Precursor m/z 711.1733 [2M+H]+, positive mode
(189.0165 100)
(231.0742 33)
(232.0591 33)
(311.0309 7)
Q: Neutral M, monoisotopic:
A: 355.0814
Q: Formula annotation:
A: C12H16F3N3O4S
Q: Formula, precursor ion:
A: C24H33F6N6O8S2+
Q: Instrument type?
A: Bruker timsTOF Pro 2
Q: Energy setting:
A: 60 eV
Q: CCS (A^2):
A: 241.9
